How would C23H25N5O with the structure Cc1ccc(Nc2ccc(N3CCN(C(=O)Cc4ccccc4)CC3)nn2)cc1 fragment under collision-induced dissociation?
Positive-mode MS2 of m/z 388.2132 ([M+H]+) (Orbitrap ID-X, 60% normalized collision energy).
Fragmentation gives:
Major [above 30% of base peak]: 91.054 [C7H7+], 227.129 [C13H15N4+], 270.171 [C15H20N5+] | Moderate [5-30%]: 70.065 [C4H8N+], 83.060 [C4H7N2+], 136.087 [C7H10N3+], 169.076 [C11H9N2+], 186.102 [C11H12N3+], 201.113 [C11H13N4+], 253.145 [C15H17N4+] | Minor [below 5%]: 44.049 [C2H6N+], 108.080 [C7H10N+], 162.091 [C10H12NO+], 184.087 [C11H10N3+], 213.114 [C12H13N4+], 225.113 [C13H13N4+]
